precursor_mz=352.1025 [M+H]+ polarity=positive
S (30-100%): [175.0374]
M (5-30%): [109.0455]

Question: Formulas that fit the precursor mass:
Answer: C15H12F3N5O2 (+2.6 ppm), C17H18FNO4S (+3.3 ppm), C11H18ClF4N3O3 (-5.9 ppm); 93 CHNOPSFCl formulas within 10 ppm
Question: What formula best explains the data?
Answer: C15H12F3N5O2
Question: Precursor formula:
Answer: C15H13F3N5O2+
Question: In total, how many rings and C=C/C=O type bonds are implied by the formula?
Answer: 11
Question: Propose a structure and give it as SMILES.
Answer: Cn1nnc2c(C(=O)NCc3ccc(OC(F)(F)F)cc3)ccnc21
Question: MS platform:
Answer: Bruker timsTOF Pro 2
Question: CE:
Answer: 40 eV
Question: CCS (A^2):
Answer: 182.1
